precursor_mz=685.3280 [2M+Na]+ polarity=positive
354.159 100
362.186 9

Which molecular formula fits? C18H22FN3O2
Formula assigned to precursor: C36H44F2N6NaO4+
Instrument: Bruker timsTOF Pro 2
CE: 20/40/60 eV combined
CCS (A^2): 253.8
